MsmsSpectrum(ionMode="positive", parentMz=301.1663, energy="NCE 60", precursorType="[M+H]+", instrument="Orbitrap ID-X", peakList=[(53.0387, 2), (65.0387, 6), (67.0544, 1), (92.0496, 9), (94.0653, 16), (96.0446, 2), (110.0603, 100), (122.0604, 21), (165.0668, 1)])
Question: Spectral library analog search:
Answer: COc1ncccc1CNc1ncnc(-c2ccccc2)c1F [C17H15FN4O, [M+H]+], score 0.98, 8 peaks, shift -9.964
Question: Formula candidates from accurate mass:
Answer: C8H22ClFN8O (+0.4 ppm), C16H20N4O2 (+1.3 ppm), C16H28OS2 (+2.9 ppm), C15H25ClN2O2 (-4.8 ppm); 13 CHNOPSFCl formulas within 5 ppm
Question: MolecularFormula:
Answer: C16H20N4O2
Question: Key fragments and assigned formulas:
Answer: 122.0604 C7H8NO+; 110.0603 C6H8NO+; 94.0653 C6H8N+; 92.0496 C6H6N+
Question: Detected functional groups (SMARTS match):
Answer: amide, methoxy, pyridine, pyrazole
Question: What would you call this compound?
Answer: N-[(2-METHOXYPYRIDIN-3-YL)METHYL]-N-METHYL-4,5,6,7-TETRAHYDRO-1H-INDAZOLE-3-CARBOXAMIDE
Question: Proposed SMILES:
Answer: COc1ncccc1CN(C)C(=O)c1n[nH]c2c1CCCC2
